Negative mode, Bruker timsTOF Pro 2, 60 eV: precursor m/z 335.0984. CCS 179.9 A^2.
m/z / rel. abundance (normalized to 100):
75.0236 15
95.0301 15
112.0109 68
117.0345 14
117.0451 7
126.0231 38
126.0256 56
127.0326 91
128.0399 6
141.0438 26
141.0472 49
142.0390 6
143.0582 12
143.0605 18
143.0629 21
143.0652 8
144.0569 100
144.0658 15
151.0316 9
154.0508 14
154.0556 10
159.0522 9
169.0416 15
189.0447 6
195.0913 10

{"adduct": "[M-H]-", "candidate_formulas": "C9H16F4N4O5 (0.0 ppm), C15H17FN4O2S (+0.2 ppm), C9H17ClN8O4 (-1.3 ppm), C11H20ClF3N2O4 (-2.1 ppm), C20H17ClN2O (+8.1 ppm); 81 CHNOPSFCl formulas within 10 ppm", "formula": "C15H17FN4O2S", "rdbe": "9", "smiles": "Cc1nc(NC(=O)CC(NC(N)=O)c2ccccc2F)sc1C"}
